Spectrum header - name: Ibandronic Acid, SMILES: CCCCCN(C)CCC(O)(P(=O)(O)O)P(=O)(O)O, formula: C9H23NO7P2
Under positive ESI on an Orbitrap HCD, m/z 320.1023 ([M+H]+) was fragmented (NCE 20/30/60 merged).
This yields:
m=238.1201 i=100 (C9H21NO4P+) | m=58.0650 i=77 (C3H8N+) | m=114.1275 i=42 (C7H16N+) | m=222.1252 i=14 (C9H21NO3P+) | m=102.1276 i=10 (C6H16N+) | m=142.1587 i=10 (C9H20N+) | m=158.1535 i=9 (C9H20NO+) | m=320.1025 i=7 (C9H24NO7P2+) | m=156.1380 i=6 (C9H18NO+) | m=240.1356 i=6 (C9H23NO4P+) | m=44.0495 i=4 (C2H6N+) | m=55.0177 i=4 | m=100.1120 i=3 (C6H14N+) | m=121.0052 i=2 (C3H6O3P+)
